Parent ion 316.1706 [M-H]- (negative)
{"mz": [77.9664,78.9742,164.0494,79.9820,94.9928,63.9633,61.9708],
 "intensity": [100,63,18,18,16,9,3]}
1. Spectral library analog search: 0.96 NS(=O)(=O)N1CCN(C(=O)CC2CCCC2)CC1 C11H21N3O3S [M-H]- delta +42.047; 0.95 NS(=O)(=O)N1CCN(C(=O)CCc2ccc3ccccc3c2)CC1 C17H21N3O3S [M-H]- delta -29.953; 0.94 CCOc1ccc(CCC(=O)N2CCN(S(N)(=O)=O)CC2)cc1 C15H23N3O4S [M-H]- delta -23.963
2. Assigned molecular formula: C14H27N3O3S
3. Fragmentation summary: 164.0494 C4H10N3O2S-, 78.9742 HNO2S-, 77.9664 NO2S-
4. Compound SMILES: NS(=O)(=O)N1CCN(C(=O)CCCC2CCCCC2)CC1
5. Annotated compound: 4-(4-cyclohexylbutanoyl)piperazine-1-sulfonamide
6. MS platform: Bruker timsTOF Pro 2
7. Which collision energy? 60 eV
8. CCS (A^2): 187.9
